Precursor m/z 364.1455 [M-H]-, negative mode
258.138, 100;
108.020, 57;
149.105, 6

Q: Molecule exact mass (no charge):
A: 365.1522
Q: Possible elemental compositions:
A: C18H24ClF4N (-1.5 ppm), C16H23N5O3S (+1.7 ppm), C21H20FN3O2 (-3.2 ppm), C19H25FNO3P (-7.8 ppm), C12H25ClN7O2P (+8.7 ppm); 70 CHNOPSFCl formulas within 10 ppm
Q: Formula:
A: C16H23N5O3S
Q: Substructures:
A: amide, sulfone, pyrazole
Q: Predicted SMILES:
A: CS(=O)(=O)CCn1ccc(NC(=O)c2cc(C3CCCCC3)n[nH]2)n1
Q: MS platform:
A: Bruker timsTOF Pro 2
Q: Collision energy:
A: 40 eV
Q: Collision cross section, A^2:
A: 205.7
